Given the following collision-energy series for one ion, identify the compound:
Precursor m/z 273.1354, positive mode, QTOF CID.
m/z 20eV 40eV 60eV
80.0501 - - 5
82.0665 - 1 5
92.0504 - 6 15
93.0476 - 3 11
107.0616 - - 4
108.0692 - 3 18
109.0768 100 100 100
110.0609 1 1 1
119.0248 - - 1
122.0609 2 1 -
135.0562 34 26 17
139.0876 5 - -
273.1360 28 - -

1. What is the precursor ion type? [M+H]+
2. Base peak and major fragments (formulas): 135.0562 C7H7N2O+; 109.0768 C6H9N2+; 108.0692 C6H8N2+; 92.0504 C6H6N+
3. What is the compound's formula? C14H16N4O2
4. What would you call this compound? 3-[(2-methoxypyridin-3-yl)methyl]-1-(3-methylpyridin-4-yl)urea
5. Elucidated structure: n1ccc(NC(=O)NCc2cccnc2OC)c(C)c1
